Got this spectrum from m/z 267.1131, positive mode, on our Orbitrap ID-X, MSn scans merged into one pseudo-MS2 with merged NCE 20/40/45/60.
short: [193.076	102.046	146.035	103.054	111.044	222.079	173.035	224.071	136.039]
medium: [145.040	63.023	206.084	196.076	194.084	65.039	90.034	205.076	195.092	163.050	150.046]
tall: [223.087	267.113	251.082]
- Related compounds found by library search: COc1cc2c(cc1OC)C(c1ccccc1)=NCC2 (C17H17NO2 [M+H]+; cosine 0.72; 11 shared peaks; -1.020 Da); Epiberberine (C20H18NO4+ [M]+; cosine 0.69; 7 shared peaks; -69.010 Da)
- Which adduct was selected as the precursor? [M+H]+
- What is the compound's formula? C16H14N2O2
- Annotate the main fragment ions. 251.082 C15H11N2O2+, 223.087 C14H11N2O+, 206.084 C14H10N2+, 194.084 C13H10N2+, 145.040 C8H5N2O+
- Resolved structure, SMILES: COc1cc2nc(-c3ccccc3)cnc2cc1OC
